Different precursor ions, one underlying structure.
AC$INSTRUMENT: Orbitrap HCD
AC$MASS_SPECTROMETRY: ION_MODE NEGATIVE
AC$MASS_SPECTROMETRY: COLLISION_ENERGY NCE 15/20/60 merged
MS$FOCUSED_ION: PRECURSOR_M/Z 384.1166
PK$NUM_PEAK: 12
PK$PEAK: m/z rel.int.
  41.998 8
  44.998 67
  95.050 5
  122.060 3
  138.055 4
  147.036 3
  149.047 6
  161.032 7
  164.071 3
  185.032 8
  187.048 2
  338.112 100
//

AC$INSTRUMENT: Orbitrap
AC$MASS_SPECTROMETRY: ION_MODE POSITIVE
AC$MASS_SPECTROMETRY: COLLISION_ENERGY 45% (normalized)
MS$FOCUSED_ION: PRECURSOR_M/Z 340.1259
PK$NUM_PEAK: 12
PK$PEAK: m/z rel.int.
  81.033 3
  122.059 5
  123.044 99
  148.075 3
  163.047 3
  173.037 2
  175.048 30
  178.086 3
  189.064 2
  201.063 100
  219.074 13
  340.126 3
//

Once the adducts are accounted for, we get 339.1184 from 384.1166 as [M+HCOO]-; 339.1186 from 340.1259 as [M+H]+.
Which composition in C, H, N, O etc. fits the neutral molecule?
C16H16F3N3O2
Fragment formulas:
from the [M+HCOO]- precursor, 185.032 C8H4F3N2-; 161.032 C6H4F3N2-; 149.047 C8H7NO2-; 95.050 C6H7O-; 41.998 CNO-
Enter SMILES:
Cc1oc(C)cc1C(=O)NC1CN(c2cc(C(F)(F)F)ccn2)C1
